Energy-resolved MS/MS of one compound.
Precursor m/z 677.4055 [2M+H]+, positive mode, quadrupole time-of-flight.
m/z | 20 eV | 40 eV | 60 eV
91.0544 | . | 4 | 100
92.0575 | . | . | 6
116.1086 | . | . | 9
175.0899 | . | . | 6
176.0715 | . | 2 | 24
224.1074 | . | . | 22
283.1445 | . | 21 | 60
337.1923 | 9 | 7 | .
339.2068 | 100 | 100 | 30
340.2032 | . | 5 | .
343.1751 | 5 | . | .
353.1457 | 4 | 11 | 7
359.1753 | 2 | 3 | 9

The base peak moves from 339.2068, C21H27N2O2+, at the lowest energy to 91.0544, C7H7+, at the highest.
Top-ranked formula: C21H26N2O2
Known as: N-benzyl-N-(butan-2-yl)-4-(acetamidomethyl)benzamide
Resolved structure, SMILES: CCC(C)N(Cc1ccccc1)C(=O)c1ccc(CNC(C)=O)cc1
